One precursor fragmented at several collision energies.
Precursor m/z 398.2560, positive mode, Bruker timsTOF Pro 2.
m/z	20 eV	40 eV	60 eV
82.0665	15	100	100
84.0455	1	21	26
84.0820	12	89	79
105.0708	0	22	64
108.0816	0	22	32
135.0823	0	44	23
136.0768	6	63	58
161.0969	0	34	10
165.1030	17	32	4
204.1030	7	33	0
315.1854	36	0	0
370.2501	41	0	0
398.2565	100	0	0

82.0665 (C5H8N+) becomes the base peak at high energy, while 398.2565 (C22H32N5O2+) holds that role at low energy.
{"adduct": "[M+H]+", "formula": "C22H31N5O2", "smiles": "Cc1ccc(C)c(OC2CCN(C(=O)c3nnn(C4CCNCC4)c3C)CC2)c1"}
